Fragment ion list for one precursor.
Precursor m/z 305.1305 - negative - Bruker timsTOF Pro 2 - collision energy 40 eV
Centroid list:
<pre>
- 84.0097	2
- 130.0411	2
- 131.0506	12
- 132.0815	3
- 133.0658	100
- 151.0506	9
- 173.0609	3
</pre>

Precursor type [M-H]-; M(neutral) = 305.1305 + 1.0073 = 306.1378 Da.
Of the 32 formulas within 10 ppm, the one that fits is C16H19FN2O3 (-0.6 ppm, RDBE 8).
Main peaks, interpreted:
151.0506 C7H7N2O2-, loss of C9H11FO
133.0658 C9H9O-, loss of C7H9FN2O2
132.0815 C9H10N-, loss of C7H8FNO3
131.0506 C9H7O-, loss of C7H11FN2O2
Fragment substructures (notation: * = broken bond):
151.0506 *CC(=O)N1CC(*)CC1C(N)=O
133.0658 *Oc1ccc2c(c1)CCC2
131.0506 *Oc1ccc2c(c1)CCC2
Compound: NC(=O)C1CC(F)CN1C(=O)COc1ccc2c(c1)CCC2; Formula: C16H19FN2O3
